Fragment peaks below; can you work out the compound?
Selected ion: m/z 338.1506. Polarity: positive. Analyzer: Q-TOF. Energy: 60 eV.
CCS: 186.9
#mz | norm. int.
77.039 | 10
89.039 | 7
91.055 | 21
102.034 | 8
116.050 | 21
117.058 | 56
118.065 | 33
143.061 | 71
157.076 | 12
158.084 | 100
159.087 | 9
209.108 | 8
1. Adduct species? [M+H]+
2. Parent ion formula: C19H20N3O3+
3. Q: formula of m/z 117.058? C8H7N+
4. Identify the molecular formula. C19H19N3O3
5. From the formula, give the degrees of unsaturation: 12
6. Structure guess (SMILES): CNC(=O)COc1ccc(OCc2nc(C)c3ccccc3n2)cc1
7. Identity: N-methyl-2-{4-[(4-methylquinazolin-2-yl)methoxy]phenoxy}acetamide
